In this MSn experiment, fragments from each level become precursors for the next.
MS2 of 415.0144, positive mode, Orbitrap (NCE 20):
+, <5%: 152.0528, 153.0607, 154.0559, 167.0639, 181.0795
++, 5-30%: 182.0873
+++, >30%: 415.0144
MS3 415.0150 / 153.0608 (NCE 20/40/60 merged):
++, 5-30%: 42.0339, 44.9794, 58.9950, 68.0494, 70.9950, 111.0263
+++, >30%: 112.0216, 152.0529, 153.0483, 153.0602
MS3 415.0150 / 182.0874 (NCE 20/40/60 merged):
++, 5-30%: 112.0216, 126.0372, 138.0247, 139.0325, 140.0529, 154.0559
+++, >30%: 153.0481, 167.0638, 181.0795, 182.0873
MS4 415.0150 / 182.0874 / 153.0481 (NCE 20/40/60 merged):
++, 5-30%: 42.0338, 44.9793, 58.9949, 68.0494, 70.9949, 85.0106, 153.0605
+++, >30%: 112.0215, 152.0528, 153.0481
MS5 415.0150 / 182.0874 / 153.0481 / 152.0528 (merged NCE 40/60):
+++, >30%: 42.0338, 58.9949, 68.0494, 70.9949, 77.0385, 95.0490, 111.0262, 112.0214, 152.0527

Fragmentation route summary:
C16H20BrN2O2S2+, minus C8H9BrNO2S gives C8H11NS+
C16H20BrN2O2S2+, minus C7H6BrO2S gives C9H14N2S+, minus C2H5 gives C7H9N2S+
Adduct: [M+H]+
Formula: C16H19BrN2O2S2
Smiles: c12nc(C)sc1C(N(C)S(=O)(=O)c1cc(C)ccc1Br)CCC2
